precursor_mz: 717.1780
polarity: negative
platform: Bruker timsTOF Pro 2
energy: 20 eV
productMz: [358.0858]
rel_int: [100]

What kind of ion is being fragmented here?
[2M-H]-
Proposed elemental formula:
C16H19ClFNO5
Exercise: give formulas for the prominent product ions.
358.0858 C16H18ClFNO5-
